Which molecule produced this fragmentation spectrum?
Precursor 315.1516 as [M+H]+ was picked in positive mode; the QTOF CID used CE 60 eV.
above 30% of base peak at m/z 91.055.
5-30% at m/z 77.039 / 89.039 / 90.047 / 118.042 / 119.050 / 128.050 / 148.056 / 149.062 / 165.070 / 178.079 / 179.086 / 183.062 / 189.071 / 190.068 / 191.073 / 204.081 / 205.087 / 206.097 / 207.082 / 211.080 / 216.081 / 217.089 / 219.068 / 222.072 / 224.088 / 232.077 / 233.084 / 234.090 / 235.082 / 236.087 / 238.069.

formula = C18H19FN2O2
smiles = COCc1ccccc1C(=O)Nc1ccc2c(c1F)CCNC2
